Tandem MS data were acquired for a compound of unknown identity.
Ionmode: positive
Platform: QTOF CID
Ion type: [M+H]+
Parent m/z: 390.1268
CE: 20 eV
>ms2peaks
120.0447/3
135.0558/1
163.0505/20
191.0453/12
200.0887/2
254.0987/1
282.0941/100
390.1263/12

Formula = C19H17F2N3O4
Smiles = O=C(CCc1nc(-c2ccco2)no1)N1CCCc2cc(OC(F)F)ccc21
